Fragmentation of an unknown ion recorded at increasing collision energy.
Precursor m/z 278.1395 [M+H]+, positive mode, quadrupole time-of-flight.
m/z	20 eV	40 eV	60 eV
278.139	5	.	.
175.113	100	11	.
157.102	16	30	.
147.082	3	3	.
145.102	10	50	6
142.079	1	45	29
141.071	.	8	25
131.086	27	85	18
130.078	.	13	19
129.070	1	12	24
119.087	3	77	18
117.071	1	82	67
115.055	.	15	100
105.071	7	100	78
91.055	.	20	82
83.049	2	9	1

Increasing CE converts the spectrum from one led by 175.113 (C12H15O+) to one led by 115.055 (C9H7+).
{"fragments": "175.113 C12H15O+, 157.102 C12H13+, 145.102 C11H13+, 142.079 C11H10+, 141.071 C11H9+, 131.086 C10H11+, 130.078 C10H10+, 129.070 C10H9+", "formula": "C15H19NO4", "smiles": "Cc1ccccc1C1(C(=O)NCC(=O)O)CCOCC1", "name": "2-{[4-(2-methylphenyl)oxan-4-yl]formamido}acetic acid"}
